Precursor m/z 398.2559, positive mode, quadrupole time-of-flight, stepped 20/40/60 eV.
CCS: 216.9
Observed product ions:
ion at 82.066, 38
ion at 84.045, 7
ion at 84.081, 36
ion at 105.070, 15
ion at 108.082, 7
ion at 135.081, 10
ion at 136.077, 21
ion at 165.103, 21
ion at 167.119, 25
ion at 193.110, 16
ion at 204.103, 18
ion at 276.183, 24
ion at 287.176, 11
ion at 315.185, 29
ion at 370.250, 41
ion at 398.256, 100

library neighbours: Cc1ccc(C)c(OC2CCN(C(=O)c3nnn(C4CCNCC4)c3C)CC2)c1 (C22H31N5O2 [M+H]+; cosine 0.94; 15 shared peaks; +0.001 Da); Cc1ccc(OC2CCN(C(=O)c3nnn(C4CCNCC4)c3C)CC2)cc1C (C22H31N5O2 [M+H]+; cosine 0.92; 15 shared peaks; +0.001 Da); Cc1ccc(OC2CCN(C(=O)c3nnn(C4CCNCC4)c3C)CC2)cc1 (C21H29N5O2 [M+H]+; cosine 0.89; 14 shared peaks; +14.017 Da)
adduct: [M+H]+
candidate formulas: C19H32FN5O3 (-0.7 ppm), C22H31N5O2 (+2.1 ppm), C21H36ClN3O2 (-2.5 ppm), C18H39NO6S (-3.0 ppm), C18H37ClFN3O3 (-5.3 ppm); 36 CHNOPSFCl formulas within 10 ppm
formula: C22H31N5O2
fragments: 276.183 C14H22N5O+, 204.103 C12H14NO2+, 193.110 C9H13N4O+, 84.081 C5H10N+, 82.066 C5H8N+
smiles: Cc1cccc(C)c1OC1CCN(C(=O)c2nnn(C3CCNCC3)c2C)CC1
name: 4-{4-[4-(2,6-dimethylphenoxy)piperidine-1-carbonyl]-5-methyl-1H-1,2,3-triazol-1-yl}piperidine
